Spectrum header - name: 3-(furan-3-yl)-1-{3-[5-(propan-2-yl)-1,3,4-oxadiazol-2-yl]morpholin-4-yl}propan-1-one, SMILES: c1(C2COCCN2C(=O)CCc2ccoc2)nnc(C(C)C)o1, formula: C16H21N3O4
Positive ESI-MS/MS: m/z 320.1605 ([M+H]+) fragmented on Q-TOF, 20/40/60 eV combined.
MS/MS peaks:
81.033=0.105 [C5H5O+]
86.060=1.000 [C4H8NO+]
95.049=0.120 [C6H7O+]
113.071=0.475 [C5H9N2O+]
123.044=0.027 [C7H7O2+]
198.124=0.366 [C9H16N3O2+]
208.097=0.028 [C11H14NO3+]
320.161=0.046 [C16H22N3O4+]
